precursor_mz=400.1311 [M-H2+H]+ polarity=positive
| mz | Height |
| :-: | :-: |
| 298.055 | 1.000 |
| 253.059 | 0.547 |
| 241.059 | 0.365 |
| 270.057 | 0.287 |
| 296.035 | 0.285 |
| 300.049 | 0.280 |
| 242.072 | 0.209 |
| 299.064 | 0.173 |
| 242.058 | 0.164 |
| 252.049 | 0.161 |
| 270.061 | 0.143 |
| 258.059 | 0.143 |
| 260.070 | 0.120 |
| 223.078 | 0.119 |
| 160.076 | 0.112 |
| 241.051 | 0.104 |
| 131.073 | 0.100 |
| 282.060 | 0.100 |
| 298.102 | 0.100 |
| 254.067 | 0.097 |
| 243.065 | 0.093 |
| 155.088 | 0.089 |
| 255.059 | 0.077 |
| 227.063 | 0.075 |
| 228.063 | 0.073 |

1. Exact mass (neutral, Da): 401.1409
2. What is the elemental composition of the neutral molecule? C20H23N3O4S
3. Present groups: amide; imide; methoxy; tertiary amine; urea; benzene ring; thiophene
4. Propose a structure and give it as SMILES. COc1cc2c(cc1OC)C(c1cccs1)N(CC(=O)N1CCNC1=O)CC2
5. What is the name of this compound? 1-{2-[6,7-dimethoxy-1-(thiophen-2-yl)-1,2,3,4-tetrahydroisoquinolin-2-yl]acetyl}imidazolidin-2-one
6. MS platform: Bruker timsTOF Pro 2
7. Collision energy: 60 eV
8. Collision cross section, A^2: 193.4
